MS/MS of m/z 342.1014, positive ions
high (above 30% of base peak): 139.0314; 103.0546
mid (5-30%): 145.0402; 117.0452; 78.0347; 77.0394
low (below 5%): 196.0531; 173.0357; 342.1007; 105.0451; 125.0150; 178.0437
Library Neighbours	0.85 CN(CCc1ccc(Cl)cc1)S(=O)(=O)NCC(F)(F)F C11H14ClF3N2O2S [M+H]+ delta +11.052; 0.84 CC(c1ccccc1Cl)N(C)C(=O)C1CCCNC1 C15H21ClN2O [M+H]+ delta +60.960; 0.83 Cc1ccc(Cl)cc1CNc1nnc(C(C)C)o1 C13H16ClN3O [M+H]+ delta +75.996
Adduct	[M+H]+
Neutral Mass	341.0931
Formula	C18H16ClN3O2
Fragments	145.0402 C8H5N2O+, 139.0314 C8H8Cl+, 117.0452 C7H5N2+, 103.0546 C8H7+, 78.0347 C5H4N+, 77.0394 C6H5+
Diagnostic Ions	77.0394 = phenyl
Smiles	CN(CCc1ccc(Cl)cc1)C(=O)c1cc(-c2ccccn2)no1
Name	N-[2-(4-chlorophenyl)ethyl]-N-methyl-3-(pyridin-2-yl)-1,2-oxazole-5-carboxamide
Instrument	Bruker timsTOF Pro 2
Collision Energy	40 eV
Ccs	172.7
